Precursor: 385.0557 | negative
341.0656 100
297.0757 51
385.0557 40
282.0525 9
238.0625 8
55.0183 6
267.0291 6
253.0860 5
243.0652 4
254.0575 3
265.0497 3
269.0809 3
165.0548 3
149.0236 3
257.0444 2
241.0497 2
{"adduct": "[M-H]-", "neutral_mass": "386.0638", "formula": "C19H14O9", "precursor_ion": "C19H13O9-", "class": "Organic oxygen compounds / Organooxygen compounds", "np_class": "Polyketides / Aromatic polyketides / Depsidones", "smiles": "COc1cc(C)c2c(c1C=O)Oc1c(c(C)c(O)c3c1C(O)OC3=O)OC2=O", "name": "Stictic acid", "instrument": "Orbitrap ID-X", "collision_energy": "20% (normalized)"}
